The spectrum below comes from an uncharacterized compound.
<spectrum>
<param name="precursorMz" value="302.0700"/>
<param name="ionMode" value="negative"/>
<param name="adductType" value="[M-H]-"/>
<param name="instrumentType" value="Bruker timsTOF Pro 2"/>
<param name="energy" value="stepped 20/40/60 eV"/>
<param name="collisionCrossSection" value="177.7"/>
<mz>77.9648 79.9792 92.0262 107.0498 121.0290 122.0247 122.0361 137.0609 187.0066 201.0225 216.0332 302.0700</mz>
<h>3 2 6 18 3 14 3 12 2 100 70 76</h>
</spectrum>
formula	C12H17NO6S
smiles	CCC(NS(=O)(=O)c1ccc(OC)cc1OC)C(=O)O
name	(2R)-2-(2,4-dimethoxybenzenesulfonamido)butanoic acid
